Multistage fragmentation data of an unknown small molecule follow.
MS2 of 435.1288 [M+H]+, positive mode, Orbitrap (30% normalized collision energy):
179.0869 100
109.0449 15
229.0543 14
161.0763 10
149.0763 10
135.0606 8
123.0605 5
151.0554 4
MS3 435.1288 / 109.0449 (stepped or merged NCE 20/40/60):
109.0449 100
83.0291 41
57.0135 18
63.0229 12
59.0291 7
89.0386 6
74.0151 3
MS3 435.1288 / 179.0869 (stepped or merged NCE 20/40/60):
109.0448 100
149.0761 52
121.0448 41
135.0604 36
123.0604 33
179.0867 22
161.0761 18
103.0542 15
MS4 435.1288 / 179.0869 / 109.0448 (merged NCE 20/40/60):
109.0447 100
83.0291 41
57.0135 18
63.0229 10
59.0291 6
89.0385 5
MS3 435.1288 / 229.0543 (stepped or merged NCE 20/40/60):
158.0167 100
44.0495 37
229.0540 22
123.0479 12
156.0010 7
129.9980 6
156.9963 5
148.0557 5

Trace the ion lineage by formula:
C22H22ClF2N2O3+, minus C15H16ClFN2O3 gives C7H6F+
C22H22ClF2N2O3+, minus C11H10ClFN2O2 gives C11H12FO+, minus C4H6O gives C7H6F+
C22H22ClF2N2O3+, minus C12H11FO2 gives C10H11ClFN2O+
Formula	C22H21ClF2N2O3
Smiles	O=C1C(NC(=O)C2(c3ccc(F)cc3)CCOCC2)CCN1c1ccc(Cl)c(F)c1
Name	N-[1-(4-chloro-3-fluorophenyl)-2-oxopyrrolidin-3-yl]-4-(4-fluorophenyl)oxane-4-carboxamide
